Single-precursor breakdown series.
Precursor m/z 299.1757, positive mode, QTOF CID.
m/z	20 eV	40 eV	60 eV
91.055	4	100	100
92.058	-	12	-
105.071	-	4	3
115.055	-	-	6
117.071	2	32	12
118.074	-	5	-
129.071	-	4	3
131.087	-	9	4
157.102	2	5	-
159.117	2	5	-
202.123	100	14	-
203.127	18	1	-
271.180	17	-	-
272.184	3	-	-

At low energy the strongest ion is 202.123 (C13H16NO+), but at high energy 91.055 (C7H7+) outgrows it.
{"adduct": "[M+H-NH3]+", "formula": "C18H25N3O2", "smiles": "C1CCN(C(=O)N2CCC(Cc3ccccc3)CC2)C1C(N)=O", "name": "(2R)-1-(4-benzylpiperidine-1-carbonyl)pyrrolidine-2-carboxamide"}
